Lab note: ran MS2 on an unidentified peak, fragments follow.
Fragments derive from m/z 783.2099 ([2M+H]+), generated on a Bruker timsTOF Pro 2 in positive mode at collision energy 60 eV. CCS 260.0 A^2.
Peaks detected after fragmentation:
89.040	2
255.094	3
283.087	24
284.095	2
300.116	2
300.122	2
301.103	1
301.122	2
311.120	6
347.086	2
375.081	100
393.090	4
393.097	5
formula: C18H18FN3O4S
smiles: NC(=O)c1ccc(CC(=O)Nc2cc(N3CCCS3(=O)=O)ccc2F)cc1
